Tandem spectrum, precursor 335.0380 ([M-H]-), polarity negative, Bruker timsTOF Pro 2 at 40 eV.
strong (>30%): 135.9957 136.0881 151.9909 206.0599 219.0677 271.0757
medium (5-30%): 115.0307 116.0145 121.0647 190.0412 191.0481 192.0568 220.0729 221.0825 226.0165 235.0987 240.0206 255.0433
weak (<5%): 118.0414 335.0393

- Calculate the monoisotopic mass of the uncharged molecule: 336.0448
- Identify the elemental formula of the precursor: C14H12ClN4O2S-
- Key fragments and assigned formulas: 136.0881 C7H10N3-, 135.9957 C7H3ClN-, 118.0414 C6H4N3-
- What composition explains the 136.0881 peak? C7H10N3-
- How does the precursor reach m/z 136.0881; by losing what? C7H2ClNO2S
- Neutral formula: C14H13ClN4O2S
- Sum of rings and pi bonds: 10
- Functional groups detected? aniline nitrogen, nitrile, sulfonamide, benzene ring, pyridine, aryl chloride
- Candidate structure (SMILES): CN(C)c1ncccc1NS(=O)(=O)c1ccc(C#N)cc1Cl
